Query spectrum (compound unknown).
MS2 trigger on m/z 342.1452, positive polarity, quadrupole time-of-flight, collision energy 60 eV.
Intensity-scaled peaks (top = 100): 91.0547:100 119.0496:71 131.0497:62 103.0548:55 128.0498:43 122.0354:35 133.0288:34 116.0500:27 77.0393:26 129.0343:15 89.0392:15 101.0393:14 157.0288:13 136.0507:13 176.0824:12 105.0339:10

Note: [M+H]+ assumed; M = 342.1452 - 1.0073 = 341.1379 Da.
Candidate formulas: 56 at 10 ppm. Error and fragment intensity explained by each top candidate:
C11H19N9O2S -0.9 ppm, 100%
C18H19N3O4 +1.1 ppm, 100%
C13H20ClN7O2 +3.6 ppm, 100%
Fragment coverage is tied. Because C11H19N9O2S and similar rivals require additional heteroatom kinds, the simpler C18H19N3O4 is chosen (+1.1 ppm; RDBE 11).
Consistent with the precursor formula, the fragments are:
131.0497 C9H7O+, loss of C9H13N3O3
128.0498 C9H6N+, loss of C9H14N2O4
119.0496 C8H7O+, loss of C10H13N3O3
103.0548 C8H7+, loss of C10H13N3O4
91.0547 C7H7+, loss of C11H13N3O4; benzyl/tropylium
Record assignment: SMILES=O=C1OC(C(=O)Nc2cc(C3CCOCC3)[nH]n2)Cc2ccccc21; formula=C18H19N3O4
